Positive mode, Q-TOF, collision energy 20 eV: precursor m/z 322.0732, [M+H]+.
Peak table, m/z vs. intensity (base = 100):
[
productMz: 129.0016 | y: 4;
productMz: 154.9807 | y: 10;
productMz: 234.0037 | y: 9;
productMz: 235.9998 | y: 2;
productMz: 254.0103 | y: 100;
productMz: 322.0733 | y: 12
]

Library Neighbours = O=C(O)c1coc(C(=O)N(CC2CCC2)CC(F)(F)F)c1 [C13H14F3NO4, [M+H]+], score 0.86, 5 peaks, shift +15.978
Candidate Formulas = C10H13ClF5N3O (-2.5 ppm), C13H14F3NO3S (+4.0 ppm), C10H12F5NO5 (+7.4 ppm); 67 CHNOPSFCl formulas within 10 ppm
Formula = C13H14F3NO3S
Smiles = O=C(O)c1ccc(C(=O)N(CC2CCC2)CC(F)(F)F)s1
